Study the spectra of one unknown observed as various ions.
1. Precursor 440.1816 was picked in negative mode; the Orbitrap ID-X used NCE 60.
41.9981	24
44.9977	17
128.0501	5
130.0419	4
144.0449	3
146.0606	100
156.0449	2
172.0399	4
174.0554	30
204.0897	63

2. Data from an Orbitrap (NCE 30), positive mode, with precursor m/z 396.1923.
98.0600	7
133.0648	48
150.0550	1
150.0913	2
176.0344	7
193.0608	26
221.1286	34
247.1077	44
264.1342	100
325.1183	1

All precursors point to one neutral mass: 395.1834 from 440.1816 as [M+HCOO]-, 395.1850 from 396.1923 as [M+H]+.
Q: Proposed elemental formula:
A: C22H25N3O4
Q: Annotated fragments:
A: from the [M+H]+ precursor, 264.1342 C13H18N3O3+; 247.1077 C13H15N2O3+; 221.1286 C12H17N2O2+; 193.0608 C9H9N2O3+; 133.0648 C9H9O+
Q: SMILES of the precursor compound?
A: C1(NC(=O)Nc2cc(C(=O)N3CCCC3)ccc2OC)c2ccccc2CC1O
